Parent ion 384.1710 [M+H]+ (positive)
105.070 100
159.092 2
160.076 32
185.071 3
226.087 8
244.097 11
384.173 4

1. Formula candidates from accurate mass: C15H23FN7O2P (+0.6 ppm), C17H21N9S (-0.9 ppm), C24H21N3O2 (+0.9 ppm); 42 CHNOPSFCl formulas within 5 ppm
2. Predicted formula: C24H21N3O2
3. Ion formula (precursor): C24H22N3O2+
4. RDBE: 16
5. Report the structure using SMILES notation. Cc1cc(NC(=O)c2cccn(Cc3ccccc3C)c2=O)c2ccccc2n1
6. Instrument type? Orbitrap ID-X
7. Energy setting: NCE 45
